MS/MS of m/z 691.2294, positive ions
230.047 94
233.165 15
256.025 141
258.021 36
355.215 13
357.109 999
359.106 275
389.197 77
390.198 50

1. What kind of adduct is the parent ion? [2M+Na]+
2. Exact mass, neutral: 334.1197
3. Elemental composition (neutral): C16H19ClN4O2
4. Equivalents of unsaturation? 9
5. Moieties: urea; benzene ring; pyrazole; aryl chloride
6. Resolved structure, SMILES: Cc1cn(-c2ccccc2Cl)nc1NC(=O)NC1CCCOC1
7. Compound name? 3-[1-(2-chlorophenyl)-4-methyl-1H-pyrazol-3-yl]-1-(oxan-3-yl)urea
8. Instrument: Bruker timsTOF Pro 2
9. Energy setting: 60 eV
10. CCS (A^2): 255.8
